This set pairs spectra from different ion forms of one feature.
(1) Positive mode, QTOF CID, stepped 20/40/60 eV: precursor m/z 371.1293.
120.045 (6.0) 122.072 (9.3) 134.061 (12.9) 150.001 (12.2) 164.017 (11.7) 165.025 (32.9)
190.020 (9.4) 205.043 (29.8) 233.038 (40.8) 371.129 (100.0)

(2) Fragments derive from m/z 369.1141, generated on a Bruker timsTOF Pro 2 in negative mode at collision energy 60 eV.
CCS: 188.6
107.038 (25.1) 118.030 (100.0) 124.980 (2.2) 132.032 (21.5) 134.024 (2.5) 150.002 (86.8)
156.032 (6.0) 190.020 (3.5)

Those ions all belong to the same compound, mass 370.1220 from 371.1293 as [M+H]+, 370.1214 from 369.1141 as [M-H]-.
1. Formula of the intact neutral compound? C17H18N6O2S
2. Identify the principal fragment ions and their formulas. from the [M+H]+ precursor, 233.038 C11H9N2O2S+; 205.043 C10H9N2OS+; 190.020 C7H4N5S+; 122.072 C6H8N3+; 120.045 C7H6NO+
3. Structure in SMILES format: COc1ccc(Nc2nc(C(=O)NCc3nncn3C3CC3)cs2)cc1
4. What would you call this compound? N-[(4-cyclopropyl-4H-1,2,4-triazol-3-yl)methyl]-2-[(4-methoxyphenyl)amino]-1,3-thiazole-4-carboxamide
